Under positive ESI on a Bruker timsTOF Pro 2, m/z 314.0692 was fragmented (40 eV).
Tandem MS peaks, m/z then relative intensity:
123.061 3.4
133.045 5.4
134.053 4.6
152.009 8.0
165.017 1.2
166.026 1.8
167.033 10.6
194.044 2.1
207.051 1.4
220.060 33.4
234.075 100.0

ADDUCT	[M+H]+
FORMULA	C14H16FNO2S2
SMILES	Cc1sc(C(C)(C)S(C)(=O)=O)nc1-c1ccc(F)cc1
